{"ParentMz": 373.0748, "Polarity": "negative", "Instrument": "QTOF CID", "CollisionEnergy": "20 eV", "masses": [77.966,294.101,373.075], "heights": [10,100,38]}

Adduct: [M-H]-
Candidate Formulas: C14H19ClN4O4S (+1.4 ppm), C10H17F6N2O4P (-2.5 ppm), C20H19FO2S2 (+2.7 ppm), C17H15FN4O3S (-7.5 ppm), C20H16F2O3S (+8.7 ppm); 160 CHNOPSFCl formulas within 10 ppm
Formula: C14H19ClN4O4S
Smiles: c1c(NC(=O)C2CCN(S(N)(=O)=O)CC2)ccc(Cl)c1C(=O)NC
Name: N-[4-chloro-3-(methylcarbamoyl)phenyl]-1-sulfamoylpiperidine-4-carboxamide
